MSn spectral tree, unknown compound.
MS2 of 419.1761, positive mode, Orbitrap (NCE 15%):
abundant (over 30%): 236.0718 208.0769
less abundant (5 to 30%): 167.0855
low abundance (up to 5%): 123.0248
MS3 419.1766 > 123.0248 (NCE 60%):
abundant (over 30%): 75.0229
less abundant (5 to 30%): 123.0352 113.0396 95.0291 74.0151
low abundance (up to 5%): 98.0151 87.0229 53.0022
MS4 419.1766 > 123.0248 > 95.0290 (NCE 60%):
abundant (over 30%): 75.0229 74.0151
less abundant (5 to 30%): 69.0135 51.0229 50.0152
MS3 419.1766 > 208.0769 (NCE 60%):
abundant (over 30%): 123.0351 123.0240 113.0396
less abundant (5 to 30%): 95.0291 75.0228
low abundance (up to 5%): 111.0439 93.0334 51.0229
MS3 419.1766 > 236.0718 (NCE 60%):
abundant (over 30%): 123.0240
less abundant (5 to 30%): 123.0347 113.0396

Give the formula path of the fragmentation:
C25H24FN2O3+ -(C18H20N2O2)-> C7H4FO+ -(CO)-> C6H4F+
C25H24FN2O3+ -(C14H13NO)-> C11H11FNO2+
C25H24FN2O3+ -(C13H13N)-> C12H11FNO3+
1. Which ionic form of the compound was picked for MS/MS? [M+H]+
2. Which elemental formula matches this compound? C25H23FN2O3
3. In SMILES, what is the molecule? O=C(NCc1ccc(-c2ccccc2)cc1)C1CC(O)CN1C(=O)c1ccc(F)cc1
